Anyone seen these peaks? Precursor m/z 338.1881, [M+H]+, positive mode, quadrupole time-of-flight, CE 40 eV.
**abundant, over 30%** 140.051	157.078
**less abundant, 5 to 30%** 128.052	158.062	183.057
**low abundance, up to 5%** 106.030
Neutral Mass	337.1802
Candidate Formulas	C17H24FN3O3 (+1.9 ppm), C16H29ClFNO3 (-3.5 ppm), C10H27N9S2 (-6.7 ppm), C17H27ClF3N (+7.2 ppm), C15H23F4N3O (+9.2 ppm); 31 CHNOPSFCl formulas within 10 ppm
Formula	C17H24FN3O3
Smiles	C1C2(COC1(C)C)CC(NC(=O)NCc1nccc(OC)c1F)C2
